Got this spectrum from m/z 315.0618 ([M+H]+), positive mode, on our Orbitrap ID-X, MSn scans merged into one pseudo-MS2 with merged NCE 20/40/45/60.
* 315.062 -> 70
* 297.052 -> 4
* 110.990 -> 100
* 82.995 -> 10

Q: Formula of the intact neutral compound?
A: C16H14N2OS2
Q: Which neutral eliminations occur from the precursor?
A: H2O (water) to 297.052
Q: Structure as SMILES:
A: Cc1ccc(C)c(-c2csc(NC(=O)c3cccs3)n2)c1
Q: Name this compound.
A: N-[4-(2,5-dimethylphenyl)-1,3-thiazol-2-yl]thiophene-2-carboxamide
